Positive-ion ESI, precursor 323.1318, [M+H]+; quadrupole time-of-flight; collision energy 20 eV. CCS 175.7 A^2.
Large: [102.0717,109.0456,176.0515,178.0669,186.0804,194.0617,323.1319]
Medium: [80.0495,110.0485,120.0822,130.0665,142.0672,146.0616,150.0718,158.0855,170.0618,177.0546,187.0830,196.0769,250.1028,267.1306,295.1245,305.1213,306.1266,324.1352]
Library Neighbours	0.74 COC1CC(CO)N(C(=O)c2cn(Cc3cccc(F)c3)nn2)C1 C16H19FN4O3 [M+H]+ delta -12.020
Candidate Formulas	C15H16F2N4O2 (+1.2 ppm), C17H22O4S (+2.0 ppm), C9H18F4N4O4 (-5.9 ppm), C14H26O4S2 (-8.5 ppm), C17H19FO5 (+8.9 ppm); 53 CHNOPSFCl formulas within 10 ppm
Formula	C15H16F2N4O2
Groups	amide; alcohol; benzene ring; pyrrolidine; aryl fluoride
Smiles	O=C(c1cn(Cc2cccc(F)c2)nn1)N1CC(F)CC1CO
Name	[(2S,4S)-4-fluoro-1-{1-[(3-fluorophenyl)methyl]-1H-1,2,3-triazole-4-carbonyl}pyrrolidin-2-yl]methanol
